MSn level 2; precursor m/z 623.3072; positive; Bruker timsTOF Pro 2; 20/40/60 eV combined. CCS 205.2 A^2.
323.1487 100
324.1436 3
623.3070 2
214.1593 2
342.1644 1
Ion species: [2M+Na]+. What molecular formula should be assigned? C16H20N4O2. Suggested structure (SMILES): Cn1cc(-c2ccoc2C(=O)N2CC3CCCC3(N)C2)cn1. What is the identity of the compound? 2-[3-(1-methyl-1H-pyrazol-4-yl)furan-2-carbonyl]-octahydrocyclopenta[c]pyrrol-3a-amine.
